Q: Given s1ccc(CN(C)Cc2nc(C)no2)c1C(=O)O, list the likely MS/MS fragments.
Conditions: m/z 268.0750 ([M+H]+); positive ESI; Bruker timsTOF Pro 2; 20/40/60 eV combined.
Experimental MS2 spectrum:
30-100%: 141.001 [C6H5O2S+], 184.044 [C8H10NO2S+]
5-30%: 85.011 [C4H5S+], 138.985 [C6H3O2S+]
0-5%: 113.006 [C5H5OS+], 154.032 [C7H8NOS+]
CCS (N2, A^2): 156.2
